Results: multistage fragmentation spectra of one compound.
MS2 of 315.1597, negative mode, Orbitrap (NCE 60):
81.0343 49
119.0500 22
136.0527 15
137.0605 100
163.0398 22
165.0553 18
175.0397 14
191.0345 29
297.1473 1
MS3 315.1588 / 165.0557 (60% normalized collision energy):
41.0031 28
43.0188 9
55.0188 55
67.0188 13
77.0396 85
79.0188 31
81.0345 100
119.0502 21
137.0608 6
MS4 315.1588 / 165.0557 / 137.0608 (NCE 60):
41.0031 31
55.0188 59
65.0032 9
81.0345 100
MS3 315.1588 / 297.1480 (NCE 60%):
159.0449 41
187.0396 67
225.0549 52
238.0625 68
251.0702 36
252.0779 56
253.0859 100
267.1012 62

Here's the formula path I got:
C19H23O4-, minus C10H14O gives C9H9O3-, minus CO gives C8H9O2-
C19H23O4-, minus H2O gives C19H21O3-
ADDUCT	[M-H]-
FORMULA	C19H24O4
CLASS	Organic oxygen compounds > Organooxygen compounds > Carbonyl compounds
NP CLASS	Polyketides; Aromatic polyketides
SMILES	CCC(C)C=C(C)C=CC(=O)Cc1cc(O)c(C)c(O)c1C=O
NAME	6-[(3E,5E,7S)-5,7-dimethyl-2-oxonona-3,5-dienyl]-2,4-dihydroxy-3-methylbenzaldehyde
MAIN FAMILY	Trichocomaceae
